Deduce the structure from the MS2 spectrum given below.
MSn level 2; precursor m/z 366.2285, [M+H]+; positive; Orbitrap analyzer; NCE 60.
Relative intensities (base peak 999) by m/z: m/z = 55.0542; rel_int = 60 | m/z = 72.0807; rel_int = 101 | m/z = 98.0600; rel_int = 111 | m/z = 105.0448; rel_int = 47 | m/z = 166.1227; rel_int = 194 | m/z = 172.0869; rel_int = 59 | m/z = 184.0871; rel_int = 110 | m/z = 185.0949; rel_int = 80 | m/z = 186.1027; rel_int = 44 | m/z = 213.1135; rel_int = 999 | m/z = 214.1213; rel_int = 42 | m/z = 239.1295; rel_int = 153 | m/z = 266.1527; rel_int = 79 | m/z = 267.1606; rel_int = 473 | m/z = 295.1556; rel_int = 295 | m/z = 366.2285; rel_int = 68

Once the [M+H]+ adduct is accounted for, M = 366.2285 - 1.0073 = 365.2212 Da.
5 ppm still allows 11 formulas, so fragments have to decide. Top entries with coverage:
C17H32FNO6 -0.4 ppm, 80%
C13H31N7O3S +0.9 ppm, 52%
C21H27N5O -0.9 ppm, 100%
C18H36FNOS2 -2.8 ppm, 80%
C21H27N5O accounts for m/z 184.0871 as C11H10N3+, something the runner-up C17H32FNO6 cannot do.
Fragment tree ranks C21H27N5O first (-0.9 ppm, RDBE 11).
Going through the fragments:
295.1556 C17H19N4O+, loss of pyrrolidine (C4H9N)
267.1606 C16H19N4+, loss of C5H9NO
239.1295 C14H15N4+, loss of C7H13NO
213.1135 C12H13N4+, loss of C9H15NO
184.0871 C11H10N3+, loss of C10H18N2O
166.1227 C10H16NO+, loss of C11H12N4
98.0600 C5H8NO+, loss of C16H20N4
For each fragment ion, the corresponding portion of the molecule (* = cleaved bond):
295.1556 *C(=O)C1CCN(c2cc(CC)nc(-c3ccccn3)n2)CC1
267.1606 *C1CCN(c2cc(CC)nc(-c3ccccn3)n2)CC1
184.0871 *c1cc(CC)nc(-c2ccccn2)n1
166.1227 *CCC(CC*)C(=O)N1CCCC1
It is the C21H27N5O compound drawn as CCc1cc(N2CCC(C(=O)N3CCCC3)CC2)nc(-c2ccccn2)n1.
